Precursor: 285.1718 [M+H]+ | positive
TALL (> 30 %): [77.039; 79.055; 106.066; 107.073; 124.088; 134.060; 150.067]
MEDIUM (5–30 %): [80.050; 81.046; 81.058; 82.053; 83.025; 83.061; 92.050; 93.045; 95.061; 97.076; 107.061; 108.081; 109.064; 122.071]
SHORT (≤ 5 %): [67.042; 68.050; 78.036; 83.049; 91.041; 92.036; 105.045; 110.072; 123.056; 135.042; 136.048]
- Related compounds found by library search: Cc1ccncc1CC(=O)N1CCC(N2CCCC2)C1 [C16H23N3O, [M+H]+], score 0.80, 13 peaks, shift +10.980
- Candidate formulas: C16H20N4O (+2.9 ppm), C10H22F2N4O3 (-5.2 ppm), C11H26FN2O3P (-7.0 ppm), C15H24O5 (+7.6 ppm), C9H17FN10 (+8.3 ppm); 16 CHNOPSFCl formulas within 10 ppm
- Write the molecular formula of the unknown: C16H20N4O
- What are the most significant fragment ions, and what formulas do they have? 150.067 C7H8N3O+; 134.060 C8H8NO+; 124.088 C6H10N3+; 107.073 C7H9N+; 106.066 C7H8N+; 95.061 C5H7N2+; 80.050 C5H6N+; 77.039 C6H5+
- What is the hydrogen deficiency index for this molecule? 9
- SMILES: Cc1ccc(CC(=O)Nc2cc(C3CCC3)nn2C)cn1
- Instrument: Bruker timsTOF Pro 2
- CE: 60 eV
- CCS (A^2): 177.7
